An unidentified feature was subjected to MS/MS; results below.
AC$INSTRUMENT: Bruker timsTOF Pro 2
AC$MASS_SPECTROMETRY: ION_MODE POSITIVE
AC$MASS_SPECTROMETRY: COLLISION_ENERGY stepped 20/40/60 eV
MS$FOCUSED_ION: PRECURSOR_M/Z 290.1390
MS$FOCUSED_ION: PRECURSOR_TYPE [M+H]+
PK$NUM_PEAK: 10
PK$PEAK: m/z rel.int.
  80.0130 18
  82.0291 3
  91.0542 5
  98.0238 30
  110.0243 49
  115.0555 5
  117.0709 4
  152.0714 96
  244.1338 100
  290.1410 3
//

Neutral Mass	289.1314
Fragments	244.1338 C15H18NO2+; 152.0714 C8H10NO2+; 117.0709 C9H9+; 115.0555 C9H7+; 110.0243 C5H4NO2+; 98.0238 C4H4NO2+; 91.0542 C7H7+; 80.0130 C4H2NO+
Neutral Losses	CH2O2 (formic acid (or H2O + CO)) to 244.1338
Formula	C16H19NO4
Rdbe	8
Groups	carboxylic acid; imide
Smiles	CC(C)C(C(=O)O)N1C(=O)C2C3C=CC(C4CC34)C2C1=O
